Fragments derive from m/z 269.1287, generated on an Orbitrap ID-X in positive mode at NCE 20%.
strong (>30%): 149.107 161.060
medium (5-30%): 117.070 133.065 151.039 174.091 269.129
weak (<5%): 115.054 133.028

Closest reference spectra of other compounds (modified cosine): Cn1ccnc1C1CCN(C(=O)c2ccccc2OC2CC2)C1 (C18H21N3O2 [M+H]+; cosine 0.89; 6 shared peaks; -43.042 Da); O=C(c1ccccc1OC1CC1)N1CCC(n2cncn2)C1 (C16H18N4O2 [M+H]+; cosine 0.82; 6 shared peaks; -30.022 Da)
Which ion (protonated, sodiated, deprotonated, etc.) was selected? [M+H]+
Formula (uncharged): C16H16N2O2
What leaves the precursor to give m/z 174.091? C5H5NO
What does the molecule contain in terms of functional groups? amide, benzene ring, pyridine
Inferred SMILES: CN(C(=O)c1ccccc1OC1CC1)c1ccccn1
